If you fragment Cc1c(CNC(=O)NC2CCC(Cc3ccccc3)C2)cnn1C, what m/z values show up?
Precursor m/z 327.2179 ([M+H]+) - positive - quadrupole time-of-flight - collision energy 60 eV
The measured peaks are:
1) (91.0546 3) C7H7+
2) (97.0767 12) C5H9N2+
3) (109.0765 100) C6H9N2+
4) (152.0830 7) C7H10N3O+
Ion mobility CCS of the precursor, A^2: 175.9
